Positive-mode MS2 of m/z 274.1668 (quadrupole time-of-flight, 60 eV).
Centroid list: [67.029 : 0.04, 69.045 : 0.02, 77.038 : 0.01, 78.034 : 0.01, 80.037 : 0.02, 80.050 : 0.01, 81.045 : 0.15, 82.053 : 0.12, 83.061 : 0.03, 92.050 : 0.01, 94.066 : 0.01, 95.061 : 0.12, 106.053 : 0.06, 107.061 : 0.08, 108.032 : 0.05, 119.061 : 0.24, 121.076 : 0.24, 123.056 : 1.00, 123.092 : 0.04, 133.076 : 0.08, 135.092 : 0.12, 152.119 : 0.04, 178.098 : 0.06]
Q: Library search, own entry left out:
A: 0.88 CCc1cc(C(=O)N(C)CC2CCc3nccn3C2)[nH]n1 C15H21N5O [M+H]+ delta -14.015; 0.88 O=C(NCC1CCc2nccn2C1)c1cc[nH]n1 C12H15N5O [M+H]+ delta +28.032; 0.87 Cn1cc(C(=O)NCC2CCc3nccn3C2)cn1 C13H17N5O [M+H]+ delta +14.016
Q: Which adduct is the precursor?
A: [M+H]+
Q: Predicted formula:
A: C14H19N5O
Q: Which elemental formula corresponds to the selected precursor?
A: C14H20N5O+
Q: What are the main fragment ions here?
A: 123.056 C6H7N2O+; 121.076 C7H9N2+; 119.061 C7H7N2+; 82.053 C4H6N2+; 81.045 C4H5N2+
Q: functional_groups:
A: amide, imidazole, pyrazole
Q: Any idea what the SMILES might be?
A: n12ccnc1CCC(CNC(=O)c1cc(CC)n[nH]1)C2
